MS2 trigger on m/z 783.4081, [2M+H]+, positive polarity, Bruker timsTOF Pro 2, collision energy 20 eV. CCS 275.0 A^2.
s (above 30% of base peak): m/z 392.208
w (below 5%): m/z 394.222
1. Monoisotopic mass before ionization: 391.2008
2. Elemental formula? C22H25N5O2
3. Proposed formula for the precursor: C44H51N10O4+
4. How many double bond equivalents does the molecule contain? 13
